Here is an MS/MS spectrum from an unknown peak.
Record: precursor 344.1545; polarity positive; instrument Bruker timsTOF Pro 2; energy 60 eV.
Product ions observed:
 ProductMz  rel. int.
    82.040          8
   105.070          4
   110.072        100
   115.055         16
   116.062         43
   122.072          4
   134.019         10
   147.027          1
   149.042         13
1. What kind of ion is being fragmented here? [M+H]+
2. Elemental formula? C17H21N5OS
3. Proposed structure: c1ccc2c(c1)C(NC(=O)N(C)Cc1nnc3n1CCC3)CCS2
4. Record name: 1-(3,4-dihydro-2H-1-benzothiopyran-4-yl)-3-methyl-3-({5H,6H,7H-pyrrolo[2,1-c][1,2,4]triazol-3-yl}methyl)urea
